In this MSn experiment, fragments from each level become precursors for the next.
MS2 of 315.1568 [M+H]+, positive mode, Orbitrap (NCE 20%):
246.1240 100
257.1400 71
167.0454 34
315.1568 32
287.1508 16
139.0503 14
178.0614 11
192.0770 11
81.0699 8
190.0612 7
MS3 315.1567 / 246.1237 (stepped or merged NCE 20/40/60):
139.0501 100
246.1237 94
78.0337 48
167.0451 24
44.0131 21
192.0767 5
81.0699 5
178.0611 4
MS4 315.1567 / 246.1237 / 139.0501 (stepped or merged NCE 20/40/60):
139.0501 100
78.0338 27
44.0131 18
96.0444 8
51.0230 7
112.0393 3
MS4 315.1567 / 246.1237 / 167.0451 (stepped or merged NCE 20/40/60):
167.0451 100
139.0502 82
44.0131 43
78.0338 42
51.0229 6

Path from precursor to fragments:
C15H19N6O2+, minus C2H3N3 gives C13H16N3O2+
1. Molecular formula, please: C15H18N6O2
2. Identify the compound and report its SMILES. NC(=O)c1ccc(C(=O)N2CCCC(Cn3ccnn3)C2)nc1
